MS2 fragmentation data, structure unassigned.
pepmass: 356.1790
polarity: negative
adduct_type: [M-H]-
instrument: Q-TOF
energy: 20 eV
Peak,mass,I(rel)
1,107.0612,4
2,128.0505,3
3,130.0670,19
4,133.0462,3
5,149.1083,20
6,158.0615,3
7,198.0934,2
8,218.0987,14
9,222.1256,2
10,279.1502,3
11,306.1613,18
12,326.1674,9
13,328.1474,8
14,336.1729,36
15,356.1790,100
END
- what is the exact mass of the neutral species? 357.1853
- Elemental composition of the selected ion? C20H23FN3O2-
- Assigned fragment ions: 336.1729 C20H22N3O2-; 328.1474 C18H19FN3O2-; 326.1674 C19H21FN3O-; 306.1613 C19H20N3O-; 279.1502 C18H19N2O-; 218.0987 C13H13FNO-; 149.1083 C9H13N2-; 107.0612 C6H7N2-
- Give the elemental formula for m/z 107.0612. C6H7N2-
- What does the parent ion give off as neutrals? FH (hydrogen fluoride) to 336.1729, C2H4 (ethylene) to 328.1474, CH2O (formaldehyde) to 326.1674
- Best-fit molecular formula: C20H24FN3O2
- From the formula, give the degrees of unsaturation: 10
- Functional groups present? amide, benzene ring, pyrazole, aryl fluoride
- Annotated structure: CC(C)n1nccc1C1OCCC1C(=O)NC1CC1c1ccccc1F
